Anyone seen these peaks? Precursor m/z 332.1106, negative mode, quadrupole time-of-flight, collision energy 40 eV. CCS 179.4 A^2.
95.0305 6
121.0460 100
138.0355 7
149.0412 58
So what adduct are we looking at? [M-H]-
What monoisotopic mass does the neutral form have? 333.1176
Molecular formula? C18H17F2NO3
Product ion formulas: 149.0412 C9H6FO-; 121.0460 C8H6F-; 95.0305 C6H4F-
Substructures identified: ester, amide, methoxy, benzene ring, aryl fluoride
SMILES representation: COC(=O)C(CNC(=O)c1ccc(F)cc1)Cc1ccc(F)cc1
Any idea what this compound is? methyl 3-[(4-fluorophenyl)formamido]-2-[(4-fluorophenyl)methyl]propanoate
